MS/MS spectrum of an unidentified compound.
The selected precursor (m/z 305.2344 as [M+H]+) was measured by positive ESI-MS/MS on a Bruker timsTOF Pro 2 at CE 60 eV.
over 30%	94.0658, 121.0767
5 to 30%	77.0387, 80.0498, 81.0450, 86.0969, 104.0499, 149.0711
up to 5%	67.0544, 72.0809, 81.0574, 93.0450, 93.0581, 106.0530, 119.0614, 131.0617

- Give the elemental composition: C17H28N4O
- Elucidated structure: CC(C)(CNC(=O)C1CCc2cn[nH]c2C1)N1CCCCC1
- Proper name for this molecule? N-[2-methyl-2-(piperidin-1-yl)propyl]-4,5,6,7-tetrahydro-1H-indazole-6-carboxamide
